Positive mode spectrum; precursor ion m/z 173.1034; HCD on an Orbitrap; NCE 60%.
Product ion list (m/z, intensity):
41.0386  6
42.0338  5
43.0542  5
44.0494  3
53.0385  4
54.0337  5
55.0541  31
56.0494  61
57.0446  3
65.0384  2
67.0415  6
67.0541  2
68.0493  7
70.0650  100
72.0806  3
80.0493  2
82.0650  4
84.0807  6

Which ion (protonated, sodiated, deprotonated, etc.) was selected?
[M+H]+
Based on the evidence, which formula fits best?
C6H12N4O2
Annotate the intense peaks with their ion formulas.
84.0807 C5H10N+; 70.0650 C4H8N+; 68.0493 C4H6N+; 67.0415 C4H5N+; 56.0494 C3H6N+; 55.0541 C4H7+; 43.0542 C3H7+; 41.0386 C3H5+
Exam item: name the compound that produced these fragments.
azidonorleucine
Inferred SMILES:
[N-]=[N+]=NCCCCC(N)C(=O)O
